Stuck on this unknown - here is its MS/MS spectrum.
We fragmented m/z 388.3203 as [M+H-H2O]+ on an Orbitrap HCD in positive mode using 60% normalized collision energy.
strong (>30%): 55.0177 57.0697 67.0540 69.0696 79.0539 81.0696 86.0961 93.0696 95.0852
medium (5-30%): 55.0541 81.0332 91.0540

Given [M+H-H2O]+, one obtains M = 388.3203 + 17.0033 = 405.3236 Da.
Got 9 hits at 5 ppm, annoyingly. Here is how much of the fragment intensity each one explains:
C19H44N5O2P +0.8 ppm, 95%
C25H43NO3 -1.7 ppm, 100%
C18H40FN7O2 +2.1 ppm, 95%
Of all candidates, C25H43NO3 explains the product ions best (-1.7 ppm, RDBE 5).
Fragment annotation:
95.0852 C7H11+, loss of C18H31NO2
86.0961 C5H12N+, loss of C20H30O2
81.0696 C6H9+, loss of C19H33NO2
79.0539 C6H7+, loss of C19H35NO2
69.0696 C5H9+, loss of C20H33NO2
67.0540 C5H7+, loss of C20H35NO2
55.0177 C3H3O+, loss of C22H39NO
What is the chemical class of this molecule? Organoheterocyclic compounds > Piperidines > N-acylpiperidines
Output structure OOC(C=CCCCCC)CCCCCCCC=CC=CC(=O)N1CCCCC1, formula C25H43NO3.
